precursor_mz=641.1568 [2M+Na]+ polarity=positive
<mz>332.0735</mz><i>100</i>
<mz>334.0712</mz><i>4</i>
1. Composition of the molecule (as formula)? C15H16FNO3S
2. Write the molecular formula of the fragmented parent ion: C30H32F2N2NaO6S2+
3. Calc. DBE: 8
4. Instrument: Bruker timsTOF Pro 2
5. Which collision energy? 20 eV
6. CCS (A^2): 240.8
